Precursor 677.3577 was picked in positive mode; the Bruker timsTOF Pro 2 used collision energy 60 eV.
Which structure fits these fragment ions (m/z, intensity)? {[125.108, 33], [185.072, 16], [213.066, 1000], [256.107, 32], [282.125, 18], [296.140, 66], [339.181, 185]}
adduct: [2M+H]+
formula: C19H22N4O2
fragments: 339.181 C19H23N4O2+; 296.140 C17H18N3O2+; 213.066 C12H9N2O2+
smiles: O=C(c1cccc(-c2noc(C3CC3)n2)c1)N1CCN(C2CC2)CC1
